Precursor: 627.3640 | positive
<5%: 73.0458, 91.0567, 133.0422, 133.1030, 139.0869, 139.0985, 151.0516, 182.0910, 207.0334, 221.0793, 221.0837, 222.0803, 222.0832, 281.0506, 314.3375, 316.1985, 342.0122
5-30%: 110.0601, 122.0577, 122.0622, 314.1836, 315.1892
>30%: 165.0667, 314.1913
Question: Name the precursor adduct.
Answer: [2M+H]+
Question: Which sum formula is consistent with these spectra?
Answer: C18H23N3O2
Question: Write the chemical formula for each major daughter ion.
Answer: 133.1030 C10H13+; 122.0622 C7H8NO+; 110.0601 C6H8NO+; 91.0567 C7H7+
Question: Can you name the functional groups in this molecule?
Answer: methoxy; urea; benzene ring; pyridine
Question: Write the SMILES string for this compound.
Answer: COc1ccc(CNC(=O)NC(c2ccccc2)C(C)C)cn1
Question: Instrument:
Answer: Bruker timsTOF Pro 2
Question: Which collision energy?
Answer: 60 eV
Question: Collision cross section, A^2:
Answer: 236.7
